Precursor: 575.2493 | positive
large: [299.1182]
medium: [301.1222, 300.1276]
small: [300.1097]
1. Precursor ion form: [2M+Na]+
2. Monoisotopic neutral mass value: 276.1296
3. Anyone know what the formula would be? C15H20N2OS
4. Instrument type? Bruker timsTOF Pro 2
5. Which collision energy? 60 eV
6. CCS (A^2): 252.9
